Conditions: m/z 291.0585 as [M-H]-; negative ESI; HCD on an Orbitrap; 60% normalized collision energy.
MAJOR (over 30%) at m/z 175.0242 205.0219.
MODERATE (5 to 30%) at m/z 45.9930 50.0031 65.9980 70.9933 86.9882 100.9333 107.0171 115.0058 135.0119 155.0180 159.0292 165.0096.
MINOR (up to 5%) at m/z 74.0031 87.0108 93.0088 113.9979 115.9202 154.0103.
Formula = C11H11F3N2O4
Fragments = 159.0292 C7H4F3N-; 74.0031 C5N-; 65.9980 C3NO-; 50.0031 C3N-; 45.9930 NO2-
Class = Trifluoromethylbenzenes
Name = Hydroxyflutamide
Smiles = CC(C)(O)C(=O)Nc1ccc([N+](=O)[O-])c(C(F)(F)F)c1
